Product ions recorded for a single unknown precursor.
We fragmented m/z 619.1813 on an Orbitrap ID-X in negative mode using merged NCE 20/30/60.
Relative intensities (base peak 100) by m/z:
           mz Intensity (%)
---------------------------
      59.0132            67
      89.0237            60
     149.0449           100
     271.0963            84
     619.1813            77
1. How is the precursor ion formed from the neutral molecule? [M+Cl]-
2. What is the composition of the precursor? C27H36ClO14-
3. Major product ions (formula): 149.0449 C5H9O5-; 89.0237 C3H5O3-; 59.0132 C2H3O2-
4. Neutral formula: C27H36O14
5. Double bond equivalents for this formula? 10
6. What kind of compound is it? Organoheterocyclic compounds / Benzopyrans
7. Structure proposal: COc1c2c(cc3oc(C)cc(=O)c13)OC(C(C)(C)OC1OC(COC3OCC(O)(CO)C3O)C(O)C(O)C1O)C2
